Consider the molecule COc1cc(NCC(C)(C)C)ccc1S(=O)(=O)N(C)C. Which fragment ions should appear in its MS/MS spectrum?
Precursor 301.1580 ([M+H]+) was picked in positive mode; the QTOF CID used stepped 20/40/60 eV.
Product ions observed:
pico 92.050 intens. 289 C6H6N+
pico 105.058 intens. 417 C7H7N+
pico 110.061 intens. 419
pico 120.045 intens. 143 C7H6NO+
pico 138.055 intens. 648
pico 162.128 intens. 297 C11H16N+
pico 186.022 intens. 1000 C7H8NO3S+
pico 192.139 intens. 267 C12H18NO+
pico 208.134 intens. 870
pico 231.080 intens. 386 C9H15N2O3S+
pico 256.101 intens. 913 C12H18NO3S+
pico 301.158 intens. 516 C14H25N2O3S+
